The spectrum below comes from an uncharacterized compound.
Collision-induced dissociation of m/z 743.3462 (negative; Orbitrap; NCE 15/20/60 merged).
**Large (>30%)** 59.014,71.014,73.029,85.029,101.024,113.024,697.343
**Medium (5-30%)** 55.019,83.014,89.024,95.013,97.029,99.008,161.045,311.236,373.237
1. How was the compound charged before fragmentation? [M+HCOO]-
2. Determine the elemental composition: C35H54O14
3. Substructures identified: lactone, alcohol, glycoside, steroid-type tetracycle
4. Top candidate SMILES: CC12CCC(OC3OC(CO)C(O)C(OC4OC(CO)C(O)C(O)C4O)C3O)CC1CCC1C2CCC2(C)C(=C3COC(=O)C3)CCC12O
